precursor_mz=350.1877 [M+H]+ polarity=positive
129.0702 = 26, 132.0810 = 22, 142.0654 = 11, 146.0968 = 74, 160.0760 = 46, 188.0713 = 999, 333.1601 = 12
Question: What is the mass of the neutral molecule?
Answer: 349.1790
Question: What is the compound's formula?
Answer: C21H23N3O2
Question: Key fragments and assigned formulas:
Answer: 188.0713 C11H10NO2+; 160.0760 C10H10NO+; 146.0968 C10H12N+
Question: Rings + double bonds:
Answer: 12
Question: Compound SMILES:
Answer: CN1C(=O)CCc2cc(C(=O)NCC3NCCc4ccccc43)ccc21
Question: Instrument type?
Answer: Bruker timsTOF Pro 2
Question: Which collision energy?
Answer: 40 eV
Question: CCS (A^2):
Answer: 192.9
